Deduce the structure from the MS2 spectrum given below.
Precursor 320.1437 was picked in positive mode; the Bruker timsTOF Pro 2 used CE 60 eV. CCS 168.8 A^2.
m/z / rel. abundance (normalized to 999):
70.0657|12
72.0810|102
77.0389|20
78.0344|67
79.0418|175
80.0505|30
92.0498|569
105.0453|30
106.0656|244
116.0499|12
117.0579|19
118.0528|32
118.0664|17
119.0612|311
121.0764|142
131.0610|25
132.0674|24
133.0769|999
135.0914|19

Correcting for [M+H]+, the parent compound comes out at 320.1437 - 1.0073 = 319.1364 Da.
Elemental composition C16H21N3O2S (+3.1 ppm, RDBE 8), picked from 43 formulas within 10 ppm.
So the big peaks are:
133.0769 C8H9N2+, loss of C8H13NO2S
121.0764 C7H9N2+, loss of C9H13NO2S
119.0612 C7H7N2+, loss of C9H15NO2S
106.0656 C7H8N+, loss of C9H14N2O2S
92.0498 C6H6N+, loss of C10H16N2O2S
79.0418 C5H5N+, loss of C11H17N2O2S
72.0810 C4H10N+, loss of C12H12N2O2S
The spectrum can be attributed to N-[2-(dimethylamino)ethyl]-N-[(pyridin-2-yl)methyl]benzenesulfonamide, C16H21N3O2S, CN(C)CCN(Cc1ccccn1)S(=O)(=O)c1ccccc1.
